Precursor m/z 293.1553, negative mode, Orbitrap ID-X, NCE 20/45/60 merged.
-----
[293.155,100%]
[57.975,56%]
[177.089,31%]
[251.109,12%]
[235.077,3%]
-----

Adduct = [M-H]-
Neutral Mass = 294.1627
Candidate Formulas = C13H22N6S (-0.3 ppm), C17H23FO3 (-1.9 ppm), C10H20F2N6O2 (+3.4 ppm); 11 CHNOPSFCl formulas within 5 ppm
Formula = C13H22N6S
Neutral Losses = C3H6 (propene) to 251.109
Smiles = CCCNc1nc(SCCC)nc2c1cnn2CCN
